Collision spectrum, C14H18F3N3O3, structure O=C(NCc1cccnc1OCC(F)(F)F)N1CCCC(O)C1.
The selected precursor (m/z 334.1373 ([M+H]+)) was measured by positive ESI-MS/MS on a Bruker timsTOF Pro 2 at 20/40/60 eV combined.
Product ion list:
334.138,100[C14H19F3N3O3+]  84.081,66[C5H10N+]  102.092,52[C5H12NO+]  190.048,43[C8H7F3NO+]  92.050,19[C6H6N+]  128.071,18[C6H10NO2+]  207.075,13[C8H10F3N2O+]  316.127,7[C14H17F3N3O2+]  162.053,5[C7H7F3N+]  273.122,4  110.040,3  178.048,3[C7H7F3NO+]
